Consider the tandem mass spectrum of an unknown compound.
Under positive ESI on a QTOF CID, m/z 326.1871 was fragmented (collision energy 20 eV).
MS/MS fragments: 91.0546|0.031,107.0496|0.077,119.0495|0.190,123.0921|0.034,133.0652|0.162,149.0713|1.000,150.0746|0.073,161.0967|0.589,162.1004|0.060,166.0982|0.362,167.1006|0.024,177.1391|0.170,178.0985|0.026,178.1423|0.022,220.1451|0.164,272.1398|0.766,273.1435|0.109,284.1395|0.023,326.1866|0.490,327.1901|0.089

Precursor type [M+H]+; M(neutral) = 326.1871 - 1.0073 = 325.1798 Da.
28 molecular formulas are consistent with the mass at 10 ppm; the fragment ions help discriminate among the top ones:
C13H29Cl2N5 -0.5 ppm, 84%
C16H24FN3O3 -1.1 ppm, 72%
C19H23N3O2 +2.4 ppm, 90%
C14H24ClN7 +5.1 ppm, 90%
C14H24ClN7 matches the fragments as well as C19H23N3O2; still, the formula is C19H23N3O2 (+2.4 ppm, RDBE 10).
How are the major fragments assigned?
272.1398 C15H18N3O2+, loss of C4H6
166.0982 C8H12N3O+, loss of C11H12O
161.0967 C11H13O+, loss of C8H11N3O
149.0713 C8H9N2O+, loss of C11H15NO
133.0652 C9H9O+, loss of C10H15N3O
123.0921 C7H11N2+, loss of C12H13NO2
119.0495 C8H7O+, loss of C11H17N3O
107.0496 C7H7O+, loss of C12H17N3O
91.0546 C7H7+, loss of C12H17N3O2; benzyl/tropylium
Identified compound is N-{[2-(cyclopropylmethoxy)phenyl]methyl}-4H,5H,6H,7H-pyrazolo[1,5-a]pyridine-3-carboxamide; C19H23N3O2; O=C(NCc1ccccc1OCC1CC1)c1cnn2c1CCCC2
